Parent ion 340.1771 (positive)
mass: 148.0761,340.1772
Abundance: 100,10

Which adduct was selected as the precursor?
[M+H]+
Monoisotopic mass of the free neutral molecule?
339.1695
Formula:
C18H21N5O2
Formula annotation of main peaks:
148.0761 C9H10NO+
How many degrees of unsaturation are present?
11
What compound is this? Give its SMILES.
O=C(C1NCCOc2ccccc21)N1CCN(c2cnccn2)CC1
Which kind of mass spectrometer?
Bruker timsTOF Pro 2
Energy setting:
20 eV
CCS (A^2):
263.6
